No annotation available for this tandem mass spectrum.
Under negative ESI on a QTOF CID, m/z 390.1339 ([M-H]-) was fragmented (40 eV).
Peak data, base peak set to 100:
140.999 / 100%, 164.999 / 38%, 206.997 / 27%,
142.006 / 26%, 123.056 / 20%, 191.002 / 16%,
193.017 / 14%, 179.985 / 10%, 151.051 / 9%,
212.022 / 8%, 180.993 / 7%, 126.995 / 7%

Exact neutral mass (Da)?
391.1411
Which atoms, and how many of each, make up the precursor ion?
C18H21ClN5O3-
For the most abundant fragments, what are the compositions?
179.985 C8H3ClNO2-; 142.006 C6H5ClNO-; 126.995 C6H4ClO-
Write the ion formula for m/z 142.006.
C6H5ClNO-
Neutral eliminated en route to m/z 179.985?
C10H18N4O
What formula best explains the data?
C18H22ClN5O3
rdbe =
10
Substructures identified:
amide, benzene ring, aryl chloride
Give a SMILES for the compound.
CN(C)C(=O)Cn1cc(C(=O)Nc2cc(Cl)ccc2OCC2CCC2)nn1
